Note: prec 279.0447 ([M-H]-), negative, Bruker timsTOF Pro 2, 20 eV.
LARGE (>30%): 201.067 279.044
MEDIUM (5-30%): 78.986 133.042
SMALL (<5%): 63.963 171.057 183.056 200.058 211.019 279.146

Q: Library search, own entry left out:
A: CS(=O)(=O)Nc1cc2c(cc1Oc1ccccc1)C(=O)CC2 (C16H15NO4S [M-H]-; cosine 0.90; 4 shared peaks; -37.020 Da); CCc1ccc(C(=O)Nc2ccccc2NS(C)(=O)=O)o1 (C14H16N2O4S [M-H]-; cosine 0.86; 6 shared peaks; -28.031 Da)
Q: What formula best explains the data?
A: C12H12N2O4S
Q: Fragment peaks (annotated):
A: 201.067 C11H9N2O2-; 133.042 C7H5N2O-; 78.986 CH3O2S-
Q: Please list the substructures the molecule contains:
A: amide; aniline nitrogen; sulfonamide; benzene ring; furan
Q: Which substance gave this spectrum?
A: N-(2-methanesulfonamidophenyl)furan-2-carboxamide
Q: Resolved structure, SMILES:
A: C(=O)(Nc1ccccc1NS(C)(=O)=O)c1ccco1
